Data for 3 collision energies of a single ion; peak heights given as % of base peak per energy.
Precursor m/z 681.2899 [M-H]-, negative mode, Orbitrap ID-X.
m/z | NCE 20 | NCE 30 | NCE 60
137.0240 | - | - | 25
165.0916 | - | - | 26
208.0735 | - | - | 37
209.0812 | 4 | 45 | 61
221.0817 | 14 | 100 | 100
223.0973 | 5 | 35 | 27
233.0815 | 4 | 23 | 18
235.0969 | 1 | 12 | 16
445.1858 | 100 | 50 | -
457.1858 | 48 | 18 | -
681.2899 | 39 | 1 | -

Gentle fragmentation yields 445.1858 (C24H29O8-) as the main ion, while stronger fragmentation makes 221.0817 (C12H13O4-) the main ion.
Fragmentation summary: 457.1858 C25H29O8-; 445.1858 C24H29O8-; 235.0969 C13H15O4-; 233.0815 C13H13O4-; 223.0973 C12H15O4-; 221.0817 C12H13O4-; 209.0812 C11H13O4-; 208.0735 C11H12O4-. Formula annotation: C37H46O12. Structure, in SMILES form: CCCC(=O)c1c(O)c(Cc2c(O)c(Cc3c(O)c(C)c(OC)c(C(=O)CCC)c3O)c(O)c(C(=O)C(C)CC)c2O)c(O)c(C)c1OC. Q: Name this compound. Agrimol B.
